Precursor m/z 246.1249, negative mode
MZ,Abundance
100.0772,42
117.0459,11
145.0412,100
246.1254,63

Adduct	[M-H]-
Neutral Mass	247.1321
Formula	C13H17N3O2
Precursor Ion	C13H16N3O2-
Fragments	145.0412 C8H5N2O-; 117.0459 C7H5N2-; 100.0772 C5H10NO-
Smiles	CC(C)(C)C(=O)NCc1ccc2[nH]c(=O)[nH]c2c1
Name	2,2-dimethyl-N-[(2-oxo-2,3-dihydro-1H-1,3-benzodiazol-5-yl)methyl]propanamide
Instrument	Bruker timsTOF Pro 2
Collision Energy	20/40/60 eV combined
Ccs	169.1
